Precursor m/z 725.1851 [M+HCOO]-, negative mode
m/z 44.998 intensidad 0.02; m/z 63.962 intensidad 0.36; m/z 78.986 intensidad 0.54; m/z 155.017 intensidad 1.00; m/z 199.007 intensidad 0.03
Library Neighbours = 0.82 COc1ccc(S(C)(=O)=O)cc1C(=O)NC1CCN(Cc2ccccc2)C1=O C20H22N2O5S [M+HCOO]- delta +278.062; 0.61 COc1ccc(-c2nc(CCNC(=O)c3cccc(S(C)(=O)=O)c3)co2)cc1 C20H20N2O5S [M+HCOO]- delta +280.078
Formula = C34H36N2O9S2
Fragments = 155.017 C7H7O2S-, 78.986 CH3O2S-, 63.962 O2S-
Name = PTP1B-IN-2
Smiles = COC(=O)CN(c1ccc(CN(c2ccc(OCc3ccc(C)cc3)c(C(=O)OC)c2)S(=O)(=O)Cc2ccccc2)cc1)S(C)(=O)=O
Instrument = Orbitrap ID-X
Collision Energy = NCE 20%
